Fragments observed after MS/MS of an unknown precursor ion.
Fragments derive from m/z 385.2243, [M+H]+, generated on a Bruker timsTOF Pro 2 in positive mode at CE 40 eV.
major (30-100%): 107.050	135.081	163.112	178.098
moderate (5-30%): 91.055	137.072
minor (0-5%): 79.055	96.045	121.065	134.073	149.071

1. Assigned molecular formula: C21H28N4O3
2. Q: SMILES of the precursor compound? CCOc1ccccc1C(CC)NC(=O)CN1CCc2ncnc(OC)c2C1
3. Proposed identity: N-[1-(2-ethoxyphenyl)propyl]-2-{4-methoxy-5H,6H,7H,8H-pyrido[4,3-d]pyrimidin-6-yl}acetamide
